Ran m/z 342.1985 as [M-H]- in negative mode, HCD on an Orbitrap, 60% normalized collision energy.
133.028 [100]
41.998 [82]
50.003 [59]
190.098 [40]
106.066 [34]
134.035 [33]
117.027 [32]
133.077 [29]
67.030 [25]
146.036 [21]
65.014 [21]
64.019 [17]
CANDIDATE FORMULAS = C10H24F3N9O (+0.5 ppm), C20H26FN3O (-0.6 ppm), C15H26F5N3 (+3.2 ppm), C13H23F2N9 (+3.9 ppm), C17H27F2N3O2 (-4.0 ppm); 11 CHNOPSFCl formulas within 5 ppm
FORMULA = C17H27F2N3O2
FRAGMENTS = 190.098 C10H12N3O-, 106.066 C7H8N-, 41.998 CNO-
GROUPS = amide, alcohol, pyrazole
SMILES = CC(C)Cn1ncc(C(=O)NCC2(O)CCCCCC2)c1C(F)F
